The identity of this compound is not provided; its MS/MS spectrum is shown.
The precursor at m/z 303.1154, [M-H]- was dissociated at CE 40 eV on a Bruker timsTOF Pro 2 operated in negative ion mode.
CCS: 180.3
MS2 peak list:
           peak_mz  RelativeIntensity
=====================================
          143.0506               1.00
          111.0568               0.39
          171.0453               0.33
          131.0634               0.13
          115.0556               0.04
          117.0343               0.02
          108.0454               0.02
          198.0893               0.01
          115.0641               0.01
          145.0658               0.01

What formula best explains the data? C16H17FN2O3
Top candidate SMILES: Cc1oc2ccccc2c1CC(=O)N1CC(F)CC1C(N)=O
